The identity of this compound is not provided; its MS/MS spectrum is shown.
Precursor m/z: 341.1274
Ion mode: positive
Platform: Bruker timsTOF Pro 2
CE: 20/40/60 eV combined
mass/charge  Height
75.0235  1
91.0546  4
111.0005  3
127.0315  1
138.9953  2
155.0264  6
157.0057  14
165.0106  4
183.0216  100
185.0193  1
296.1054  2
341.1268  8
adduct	[M+H]+
formula	C16H21ClN2O4
smiles	COCC1(C(N)=O)CCCN1Cc1cc(Cl)c2c(c1)OCCO2
